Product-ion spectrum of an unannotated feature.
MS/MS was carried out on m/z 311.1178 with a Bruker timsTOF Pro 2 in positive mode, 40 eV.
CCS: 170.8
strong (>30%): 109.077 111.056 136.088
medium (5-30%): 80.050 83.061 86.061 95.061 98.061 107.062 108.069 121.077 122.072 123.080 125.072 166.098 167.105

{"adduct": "[M+H]+", "formula": "C13H18N4O3S", "smiles": "C1CC1(C#N)CS(=O)(=O)N1CCOC(c2cnn(C)c2)C1"}
